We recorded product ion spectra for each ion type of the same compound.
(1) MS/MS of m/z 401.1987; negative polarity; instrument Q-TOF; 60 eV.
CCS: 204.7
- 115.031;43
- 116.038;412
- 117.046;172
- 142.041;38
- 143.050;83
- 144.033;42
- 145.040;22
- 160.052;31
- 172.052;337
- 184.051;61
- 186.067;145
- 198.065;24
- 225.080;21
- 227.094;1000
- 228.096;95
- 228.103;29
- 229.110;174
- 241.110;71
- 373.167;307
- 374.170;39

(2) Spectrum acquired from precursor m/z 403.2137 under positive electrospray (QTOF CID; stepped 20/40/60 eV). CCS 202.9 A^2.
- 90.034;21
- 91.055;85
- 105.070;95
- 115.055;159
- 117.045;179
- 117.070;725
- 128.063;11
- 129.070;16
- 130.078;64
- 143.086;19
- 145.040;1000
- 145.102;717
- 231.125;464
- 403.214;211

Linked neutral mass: 402.2060 from 401.1987 as [M-H]-, 402.2064 from 403.2137 as [M+H]+
From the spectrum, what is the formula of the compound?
C24H26N4O2
Fragment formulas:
from the [M+H]+ precursor, 231.125 C12H15N4O+, 145.102 C11H13+, 145.040 C8H5N2O+, 117.070 C9H9+, 117.045 C7H5N2+
Suggested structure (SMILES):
Cc1ccccc1C1(C(=O)N2CCN(C(=O)c3ccc4[nH]cnc4c3)CC2)CCC1
Annotated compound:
5-{4-[1-(2-methylphenyl)cyclobutanecarbonyl]piperazine-1-carbonyl}-1H-1,3-benzodiazole
